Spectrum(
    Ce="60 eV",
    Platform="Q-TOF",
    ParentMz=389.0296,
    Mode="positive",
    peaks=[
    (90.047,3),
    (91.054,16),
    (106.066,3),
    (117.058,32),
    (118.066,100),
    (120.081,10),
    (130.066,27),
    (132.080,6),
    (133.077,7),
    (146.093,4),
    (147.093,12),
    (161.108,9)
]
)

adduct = [M+H]+
precursor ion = C16H16Cl2FN2O2S+
fragments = 132.080 C9H10N+, 120.081 C8H10N+, 91.054 C7H7+
formula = C16H15Cl2FN2O2S
groups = tertiary amine, aniline nitrogen, sulfonamide, benzene ring, aryl fluoride, aryl chloride
smiles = CN1CCN(S(=O)(=O)c2ccc(Cl)c(F)c2Cl)c2ccccc2C1
